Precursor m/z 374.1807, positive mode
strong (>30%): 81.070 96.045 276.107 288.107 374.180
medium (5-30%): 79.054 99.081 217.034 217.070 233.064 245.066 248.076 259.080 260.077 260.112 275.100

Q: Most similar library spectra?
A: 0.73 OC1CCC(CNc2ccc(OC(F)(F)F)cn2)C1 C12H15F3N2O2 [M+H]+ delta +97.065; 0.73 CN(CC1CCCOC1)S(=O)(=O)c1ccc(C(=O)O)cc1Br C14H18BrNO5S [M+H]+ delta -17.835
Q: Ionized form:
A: [M+H]+
Q: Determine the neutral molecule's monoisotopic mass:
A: 373.1726
Q: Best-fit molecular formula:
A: C16H22F3N5O2
Q: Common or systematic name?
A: {[7-ethoxy-2-(trifluoromethyl)-[1,2,4]triazolo[1,5-a]pyrimidin-5-yl]methyl}(methyl)[(oxan-2-yl)methyl]amine
Q: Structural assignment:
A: CCOc1cc(CN(C)CC2CCCCO2)nc2nc(C(F)(F)F)nn12
Q: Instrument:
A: Bruker timsTOF Pro 2
Q: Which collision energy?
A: 40 eV
Q: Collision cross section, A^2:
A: 184.7
